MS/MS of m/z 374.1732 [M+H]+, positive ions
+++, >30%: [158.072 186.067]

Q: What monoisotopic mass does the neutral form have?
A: 373.1651
Q: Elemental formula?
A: C20H19N7O
Q: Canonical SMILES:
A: c1(-c2ccc(C(=O)Nc3ccccc3-c3nc(CC)n[nH]3)cc2)nnc(C)[nH]1
Q: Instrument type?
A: Bruker timsTOF Pro 2
Q: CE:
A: 40 eV
Q: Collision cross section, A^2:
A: 197.8
